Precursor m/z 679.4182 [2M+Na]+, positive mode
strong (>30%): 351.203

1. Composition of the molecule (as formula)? C20H28N2O2
2. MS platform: Bruker timsTOF Pro 2
3. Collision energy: 40 eV
4. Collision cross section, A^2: 265.3
